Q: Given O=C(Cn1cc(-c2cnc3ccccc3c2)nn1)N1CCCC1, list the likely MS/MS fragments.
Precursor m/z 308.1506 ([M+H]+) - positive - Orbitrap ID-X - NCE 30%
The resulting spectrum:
# WEAK (up to 5%)
55.054 [C4H7+], 142.065
# MEDIUM (5 to 30%)
43.042 [C2H5N+], 70.065 [C4H8N+], 71.073 [C4H9N+], 72.081 [C4H10N+], 84.081 [C5H10N+], 85.052 [C4H7NO+], 98.060 [C5H8NO+], 112.076 [C6H10NO+], 182.084, 183.092, 209.071, 211.087, 252.150, 280.145
# STRONG (over 30%)
113.083 [C6H11NO+], 168.068, 181.076, 308.151 [C17H18N5O+]
